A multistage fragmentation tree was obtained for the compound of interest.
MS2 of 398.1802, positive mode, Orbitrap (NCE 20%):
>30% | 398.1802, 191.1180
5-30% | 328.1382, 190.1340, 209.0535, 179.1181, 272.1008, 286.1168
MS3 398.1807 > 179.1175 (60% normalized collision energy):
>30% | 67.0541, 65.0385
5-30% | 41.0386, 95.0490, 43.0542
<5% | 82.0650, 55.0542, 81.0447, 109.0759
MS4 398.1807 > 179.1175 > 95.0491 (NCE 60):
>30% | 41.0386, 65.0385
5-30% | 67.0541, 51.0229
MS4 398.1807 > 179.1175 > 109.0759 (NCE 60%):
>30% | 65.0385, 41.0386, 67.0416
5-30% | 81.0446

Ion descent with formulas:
C18H23F3N5O2+ -(C8H8F3N3O)-> C10H15N2O+ -(C4H6O)-> C6H9N2+
Q: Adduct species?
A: [M+H]+
Q: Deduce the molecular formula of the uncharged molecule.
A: C18H22F3N5O2
Q: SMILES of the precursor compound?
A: CC(C)c1nnc(C23CCC2CCN3C(=O)c2ccn(CCC(F)(F)F)n2)o1
